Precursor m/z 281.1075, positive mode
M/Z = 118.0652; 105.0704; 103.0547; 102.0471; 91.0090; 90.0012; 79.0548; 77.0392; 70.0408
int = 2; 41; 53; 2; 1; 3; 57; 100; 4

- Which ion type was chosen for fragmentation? [M+H]+
- Possible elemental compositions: C12H16N4O2S (+3.0 ppm), C9H15ClF2N6 (-4.5 ppm), C19H17Cl (-5.9 ppm), C8H16N4O7 (-6.0 ppm), C7H17ClN8S (+6.0 ppm); 31 CHNOPSFCl formulas within 10 ppm
- From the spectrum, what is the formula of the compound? C12H16N4O2S
- Interpreted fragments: 103.0547 C8H7+, 79.0548 C6H7+, 77.0392 C6H5+
- Loss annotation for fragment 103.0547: C4H10N4O2S
- Identify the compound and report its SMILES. CCc1ccccc1S(=O)(=O)NCCn1cnnc1
- MS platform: Bruker timsTOF Pro 2
- CE: 60 eV
- CCS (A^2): 164.5
